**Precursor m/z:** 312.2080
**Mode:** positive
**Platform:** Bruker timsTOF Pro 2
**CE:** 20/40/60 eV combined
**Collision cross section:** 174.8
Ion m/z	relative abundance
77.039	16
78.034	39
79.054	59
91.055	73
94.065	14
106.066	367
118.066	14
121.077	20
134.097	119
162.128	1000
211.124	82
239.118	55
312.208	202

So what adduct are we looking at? [M+H]+
What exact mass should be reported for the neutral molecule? 311.1998
Best-matching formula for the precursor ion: C19H26N3O+
Can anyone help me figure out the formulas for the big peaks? 162.128 C11H16N+; 134.097 C9H12N+; 106.066 C7H8N+
m/z 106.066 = C7H8N+
Loss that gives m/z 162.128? C8H10N2O
Any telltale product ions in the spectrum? 91.055 = benzyl/tropylium
What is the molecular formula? C19H25N3O
How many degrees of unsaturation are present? 9
Which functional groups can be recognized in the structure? amide; tertiary amine; benzene ring; pyridine
Any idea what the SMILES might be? CCN(CC)C(C(=O)NCCc1ccccn1)c1ccccc1
